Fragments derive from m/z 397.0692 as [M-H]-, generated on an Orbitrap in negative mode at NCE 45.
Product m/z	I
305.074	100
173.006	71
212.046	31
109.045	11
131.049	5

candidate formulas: C17H19FN2O4S2 (-1.4 ppm), C18H20FO5PS (+2.9 ppm), C19H23ClO3S2 (-3.1 ppm), C16H17F2N4O2PS (-3.3 ppm), C14H21Cl2FN4O2S (+4.6 ppm); 113 CHNOPSFCl formulas within 5 ppm
formula: C17H19FN2O4S2
smiles: Cc1ccc(N2CCCS2(=O)=O)cc1NS(=O)(=O)c1ccc(F)cc1C
